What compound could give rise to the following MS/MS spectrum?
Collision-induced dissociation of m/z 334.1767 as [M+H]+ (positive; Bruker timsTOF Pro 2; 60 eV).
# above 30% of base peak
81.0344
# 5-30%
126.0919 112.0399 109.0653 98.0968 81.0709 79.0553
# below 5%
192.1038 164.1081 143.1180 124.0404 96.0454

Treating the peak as [M+H]+ leaves a neutral of 334.1767 - 1.0073 = 333.1694 Da.
Mass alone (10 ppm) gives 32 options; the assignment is C17H23N3O4, error +1.7 ppm, RDBE 8.
How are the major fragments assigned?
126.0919 C7H12NO+, loss of C10H12N2O3
112.0399 C5H6NO2+, loss of C12H18N2O2
109.0653 C7H9O+, loss of C10H15N3O3
98.0968 C6H12N+, loss of C11H12N2O4
81.0709 C6H9+, loss of C11H15N3O4
81.0344 C5H5O+, loss of C12H19N3O3
79.0553 C6H7+, loss of C11H17N3O4
Portions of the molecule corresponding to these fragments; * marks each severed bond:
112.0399 *C(=O)C1CC(=O)N(*)C1
98.0968 *C1CCC(C)N(*)C1
81.0344 *Cc1ccco1
What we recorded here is 1-{1-[(furan-2-yl)methyl]-5-oxopyrrolidine-3-carbonyl}-6-methylpiperidine-3-carboxamide, with formula C17H23N3O4 and SMILES CC1CCC(C(N)=O)CN1C(=O)C1CC(=O)N(Cc2ccco2)C1.
Positional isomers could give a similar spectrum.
